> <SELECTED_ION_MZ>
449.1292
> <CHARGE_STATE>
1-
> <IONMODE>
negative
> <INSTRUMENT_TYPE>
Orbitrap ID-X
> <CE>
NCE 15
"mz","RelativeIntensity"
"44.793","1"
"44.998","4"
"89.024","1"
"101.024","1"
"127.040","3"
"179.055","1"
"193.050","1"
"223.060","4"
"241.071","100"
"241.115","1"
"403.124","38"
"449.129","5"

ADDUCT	[M+HCOO]-
NEUTRAL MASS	404.1319
FORMULA	C17H24O11
NEUTRAL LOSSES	CH2O2 (formic acid from the adduct) to 403.124
CLASS	Terpene glycosides
SMILES	COC(=O)C1=COC(OC2OC(CO)C(O)C(O)C2O)C2C1C=CC2(O)CO
NAME	Gardenoside
MAIN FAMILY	Rubiaceae
